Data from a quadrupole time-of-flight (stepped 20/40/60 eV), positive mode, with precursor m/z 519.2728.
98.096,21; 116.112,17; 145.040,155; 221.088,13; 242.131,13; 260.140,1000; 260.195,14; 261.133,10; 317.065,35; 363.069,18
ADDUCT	[2M+H]+
FORMULA	C14H17N3O2
GROUPS	amide, alcohol, pyridine, piperidine
NAME	2-methyl-1-{1H-pyrrolo[2,3-b]pyridine-2-carbonyl}piperidin-3-ol
SMILES	C1(O)CCCN(C(=O)c2cc3cccnc3[nH]2)C1C
